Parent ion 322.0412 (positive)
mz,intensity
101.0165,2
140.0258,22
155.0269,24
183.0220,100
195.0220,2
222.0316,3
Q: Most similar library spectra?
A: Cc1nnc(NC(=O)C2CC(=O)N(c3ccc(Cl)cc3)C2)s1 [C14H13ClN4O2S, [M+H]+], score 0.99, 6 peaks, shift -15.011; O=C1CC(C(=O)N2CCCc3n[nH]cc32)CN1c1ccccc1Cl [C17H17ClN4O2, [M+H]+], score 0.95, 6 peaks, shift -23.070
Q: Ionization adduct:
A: [M+H]+
Q: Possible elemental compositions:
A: C14H12ClN3O2S (+0.2 ppm), C9H7ClF3N7O (-4.2 ppm), C8H12F4N3O2PS (+4.8 ppm); 42 CHNOPSFCl formulas within 5 ppm
Q: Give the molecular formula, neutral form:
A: C14H12ClN3O2S
Q: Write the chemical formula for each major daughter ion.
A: 222.0316 C11H9ClNO2+; 183.0220 C7H7N2O2S+; 155.0269 C6H7N2OS+; 140.0258 C7H7ClN+
Q: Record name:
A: 1-(3-chlorophenyl)-5-oxo-N-(1,3-thiazol-2-yl)-3-pyrrolidinecarboxamide
Q: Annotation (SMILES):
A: O=C(Nc1nccs1)C1CC(=O)N(c2cccc(Cl)c2)C1
Q: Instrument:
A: Orbitrap ID-X
Q: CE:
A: NCE 30
